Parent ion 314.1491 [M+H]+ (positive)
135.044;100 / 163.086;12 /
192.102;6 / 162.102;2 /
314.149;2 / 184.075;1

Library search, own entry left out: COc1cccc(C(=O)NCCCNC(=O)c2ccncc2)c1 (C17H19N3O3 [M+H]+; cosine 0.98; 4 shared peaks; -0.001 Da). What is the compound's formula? C17H19N3O3. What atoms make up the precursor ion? C17H20N3O3+. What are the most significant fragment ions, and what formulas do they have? 192.102 C11H14NO2+, 163.086 C9H11N2O+, 135.044 C8H7O2+. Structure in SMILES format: COc1ccccc1C(=O)NCCCNC(=O)c1ccccn1. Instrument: Orbitrap ID-X. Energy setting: NCE 30.
